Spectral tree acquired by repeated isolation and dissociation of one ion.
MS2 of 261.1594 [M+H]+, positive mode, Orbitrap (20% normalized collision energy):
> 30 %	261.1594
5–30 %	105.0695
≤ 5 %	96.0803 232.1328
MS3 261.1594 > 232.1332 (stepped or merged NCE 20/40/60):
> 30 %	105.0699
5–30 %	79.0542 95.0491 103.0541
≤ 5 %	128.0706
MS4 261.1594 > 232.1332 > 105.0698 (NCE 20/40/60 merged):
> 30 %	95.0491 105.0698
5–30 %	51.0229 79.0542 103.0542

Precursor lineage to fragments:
C15H21N2O2+ -(CH3N)-> C14H18NO2+ -(C6H9NO2)-> C8H9+
- Based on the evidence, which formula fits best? C15H20N2O2
- To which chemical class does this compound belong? Organoheterocyclic compounds / Azaspirodecane derivatives
- Resolved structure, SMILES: O=C1NCC2(CCN(CCc3ccccc3)CC2)O1
- Name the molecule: fenspiride
